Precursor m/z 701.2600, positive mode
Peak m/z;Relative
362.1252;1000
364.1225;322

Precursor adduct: [2M+Na]+. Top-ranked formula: C16H22ClN3O3. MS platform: Bruker timsTOF Pro 2. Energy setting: 20 eV. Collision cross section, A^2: 253.8.
